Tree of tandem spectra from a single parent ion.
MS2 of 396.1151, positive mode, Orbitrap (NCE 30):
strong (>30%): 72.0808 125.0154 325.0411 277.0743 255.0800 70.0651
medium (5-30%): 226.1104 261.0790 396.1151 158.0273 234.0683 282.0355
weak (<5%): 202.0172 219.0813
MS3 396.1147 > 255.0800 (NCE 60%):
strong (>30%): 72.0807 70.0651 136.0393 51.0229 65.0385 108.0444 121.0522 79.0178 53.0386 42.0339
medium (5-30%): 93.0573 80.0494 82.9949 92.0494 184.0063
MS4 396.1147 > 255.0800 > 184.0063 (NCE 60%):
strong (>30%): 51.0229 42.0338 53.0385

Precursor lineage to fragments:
C18H23ClN3O3S+ -(C7H8ClN)-> C11H15N2O3S+ -(C4H9N)-> C7H6NO3S+
1. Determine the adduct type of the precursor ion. [M+H]+
2. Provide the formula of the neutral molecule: C18H22ClN3O3S
3. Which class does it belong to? Carboxylic acid derivatives
4. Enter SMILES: c1(C)c(C(=O)NCc2ccccc2Cl)[nH]c(C)c1S(=O)(=O)N1CCCC1
5. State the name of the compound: N-[(2-CHLOROPHENYL)METHYL]-3,5-DIMETHYL-4-(PYRROLIDINE-1-SULFONYL)-1H-PYRROLE-2-CARBOXAMIDE
